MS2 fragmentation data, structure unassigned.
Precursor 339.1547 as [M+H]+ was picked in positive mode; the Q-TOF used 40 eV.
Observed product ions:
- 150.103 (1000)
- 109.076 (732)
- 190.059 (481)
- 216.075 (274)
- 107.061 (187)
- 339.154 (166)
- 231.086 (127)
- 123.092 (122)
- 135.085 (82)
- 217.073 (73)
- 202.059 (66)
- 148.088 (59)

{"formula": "C15H17F3N6", "smiles": "Cc1cnc(C)c(N2CCN(c3nccc(C(F)(F)F)n3)CC2)n1"}
